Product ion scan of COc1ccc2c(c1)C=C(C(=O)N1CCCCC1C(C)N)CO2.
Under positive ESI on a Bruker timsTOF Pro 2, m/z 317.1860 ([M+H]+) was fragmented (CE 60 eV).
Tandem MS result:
89.039:80[C7H5+] 90.047:77[C7H6+] 102.047:73[C8H6+] 103.055:43[C8H7+] 118.042:999[C8H6O+] 131.050:58[C9H7O+] 146.037:438[C9H6O2+] 161.060:854[C10H9O2+]
